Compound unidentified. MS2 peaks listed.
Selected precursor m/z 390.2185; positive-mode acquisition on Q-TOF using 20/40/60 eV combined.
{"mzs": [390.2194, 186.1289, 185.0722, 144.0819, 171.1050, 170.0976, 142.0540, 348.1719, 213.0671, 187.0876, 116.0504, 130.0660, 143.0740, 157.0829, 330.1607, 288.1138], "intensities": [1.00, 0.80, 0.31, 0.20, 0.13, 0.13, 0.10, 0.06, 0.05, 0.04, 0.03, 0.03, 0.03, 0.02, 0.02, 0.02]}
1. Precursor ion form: [M+H]+
2. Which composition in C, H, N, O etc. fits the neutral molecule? C24H27N3O2
3. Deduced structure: Cc1cc(=O)c(C(=O)Nc2c(C(C)C)cccc2C(C)C)nn1-c1ccccc1
